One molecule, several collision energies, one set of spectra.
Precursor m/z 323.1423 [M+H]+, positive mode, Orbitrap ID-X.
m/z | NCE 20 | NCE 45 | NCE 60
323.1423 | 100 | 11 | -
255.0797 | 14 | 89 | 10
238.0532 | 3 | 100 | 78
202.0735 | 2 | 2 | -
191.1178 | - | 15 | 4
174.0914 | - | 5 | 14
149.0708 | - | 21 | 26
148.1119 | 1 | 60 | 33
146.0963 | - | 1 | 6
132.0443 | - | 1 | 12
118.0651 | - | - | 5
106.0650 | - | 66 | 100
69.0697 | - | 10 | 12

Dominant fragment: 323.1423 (C16H23N2O3S+) at low energy, 106.0650 (C7H8N+) at high energy.
Formula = C16H22N2O3S
Smiles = O=C(NC1CCCC1)c1ccc(N2CCCCS2(=O)=O)cc1
